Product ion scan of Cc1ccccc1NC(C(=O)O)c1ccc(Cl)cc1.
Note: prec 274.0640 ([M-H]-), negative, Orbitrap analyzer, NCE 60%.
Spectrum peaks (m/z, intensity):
111.0000 = 100, 116.0500 = 68, 154.9897 = 13
